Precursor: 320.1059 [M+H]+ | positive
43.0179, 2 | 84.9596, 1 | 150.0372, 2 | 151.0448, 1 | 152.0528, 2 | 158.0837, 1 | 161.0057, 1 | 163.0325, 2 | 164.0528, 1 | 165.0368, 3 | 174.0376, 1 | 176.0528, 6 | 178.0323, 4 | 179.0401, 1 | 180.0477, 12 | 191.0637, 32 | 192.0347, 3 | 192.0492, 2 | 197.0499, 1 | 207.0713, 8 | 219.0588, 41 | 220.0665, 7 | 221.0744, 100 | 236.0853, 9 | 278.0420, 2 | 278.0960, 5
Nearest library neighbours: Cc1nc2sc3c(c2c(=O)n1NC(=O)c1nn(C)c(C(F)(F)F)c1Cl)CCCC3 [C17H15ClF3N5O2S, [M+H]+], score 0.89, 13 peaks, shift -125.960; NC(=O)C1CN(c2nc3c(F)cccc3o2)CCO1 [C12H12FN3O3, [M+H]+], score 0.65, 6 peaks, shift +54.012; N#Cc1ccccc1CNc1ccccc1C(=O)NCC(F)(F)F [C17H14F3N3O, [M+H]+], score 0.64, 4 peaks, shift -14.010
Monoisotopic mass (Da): 319.0991
What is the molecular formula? C15H17N3O3S
State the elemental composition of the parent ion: C15H18N3O3S+
Which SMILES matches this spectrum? CC(=O)N(C(C)=O)n1c(C)nc2sc3c(c2c1=O)CCCC3
MS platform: Orbitrap ID-X
Which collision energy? NCE 60%
